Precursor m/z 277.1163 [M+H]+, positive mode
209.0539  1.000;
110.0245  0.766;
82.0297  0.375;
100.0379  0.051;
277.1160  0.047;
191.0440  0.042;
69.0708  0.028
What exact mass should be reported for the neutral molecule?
276.1086
State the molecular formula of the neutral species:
C12H15F3N2O2
Determine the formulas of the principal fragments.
209.0539 C7H8F3N2O2+; 191.0440 C7H6F3N2O+; 110.0245 C5H4NO2+; 100.0379 C2H5F3N+
Best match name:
N-(1-cyclopropylethyl)-2-(1,2-oxazol-3-yl)-N-(2,2,2-trifluoroethyl)acetamide
Suggested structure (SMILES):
c1conc1CC(=O)N(CC(F)(F)F)C(C)C1CC1
Instrument:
Bruker timsTOF Pro 2
Which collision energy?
stepped 20/40/60 eV
CCS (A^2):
157.8
